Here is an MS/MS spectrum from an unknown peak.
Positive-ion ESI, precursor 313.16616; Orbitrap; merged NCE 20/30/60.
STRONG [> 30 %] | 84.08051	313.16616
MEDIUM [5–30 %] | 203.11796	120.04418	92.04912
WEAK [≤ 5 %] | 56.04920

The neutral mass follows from [M+H]+ as 313.16616 - 1.0073 = 312.1589 Da.
Formula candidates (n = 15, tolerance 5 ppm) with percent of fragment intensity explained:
C17H20N4O2 +0.8 ppm, 100%
C14H21FN4O3 -2.8 ppm, 100%
C15H25N2O3P -4.5 ppm, 100%
Equal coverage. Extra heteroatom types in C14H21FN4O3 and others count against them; C17H20N4O2 stands (+0.8 ppm, RDBE 10).
Consistent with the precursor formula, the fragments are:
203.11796 C12H15N2O+, loss of C5H6N2O
120.04418 C7H6NO+, loss of C10H15N3O
92.04912 C6H6N+, loss of C11H15N3O2
84.08051 C5H10N+, loss of C12H11N3O2; tetrahydropyridinium (piperidine type)
56.04920 C3H6N+, loss of C14H15N3O2
Assigned: 1-[2-(3-CYCLOPROPYL-1,2,4-OXADIAZOL-5-YL)PIPERIDIN-1-YL]-2-(PYRIDIN-3-YL)ETHAN-1-ONE / C17H20N4O2 / O=C(Cc1cccnc1)N1CCCCC1c1nc(C2CC2)no1
